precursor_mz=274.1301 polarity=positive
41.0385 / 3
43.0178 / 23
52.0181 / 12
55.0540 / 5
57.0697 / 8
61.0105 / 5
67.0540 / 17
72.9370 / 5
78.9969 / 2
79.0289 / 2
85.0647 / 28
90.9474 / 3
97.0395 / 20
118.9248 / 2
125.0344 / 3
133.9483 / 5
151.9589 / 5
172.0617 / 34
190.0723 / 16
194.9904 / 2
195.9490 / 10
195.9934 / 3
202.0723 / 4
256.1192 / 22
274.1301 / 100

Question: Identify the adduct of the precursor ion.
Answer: [M+H]+
Question: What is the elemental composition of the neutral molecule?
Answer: C13H15N5O2
Question: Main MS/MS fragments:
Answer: 256.1192 C13H14N5O+, 172.0617 C8H6N5+, 85.0647 C5H9O+, 67.0540 C5H7+, 43.0178 C2H3O+
Question: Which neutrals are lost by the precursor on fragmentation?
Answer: H2O (water) to 256.1192
Question: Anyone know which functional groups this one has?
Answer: amide; pyrazole
Question: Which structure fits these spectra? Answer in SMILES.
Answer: O=C(Nc1cnn(CC2CCCO2)c1)c1cnccn1
Question: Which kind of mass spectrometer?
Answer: Orbitrap ID-X, MSn scans merged into one pseudo-MS2
Question: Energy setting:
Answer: NCE 20/30/40/60 merged
